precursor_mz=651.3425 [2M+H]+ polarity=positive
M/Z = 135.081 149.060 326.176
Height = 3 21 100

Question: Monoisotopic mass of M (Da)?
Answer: 325.1678
Question: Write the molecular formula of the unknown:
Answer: C20H23NO3
Question: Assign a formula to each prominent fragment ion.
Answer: 326.176 C20H24NO3+; 149.060 C9H9O2+; 135.081 C9H11O+
Question: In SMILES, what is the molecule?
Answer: COc1ccc2c(c1)N(C(=O)c1ccc(C)c(CO)c1)CCCC2
Question: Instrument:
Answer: Bruker timsTOF Pro 2
Question: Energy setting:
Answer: stepped 20/40/60 eV
Question: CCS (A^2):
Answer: 238.7
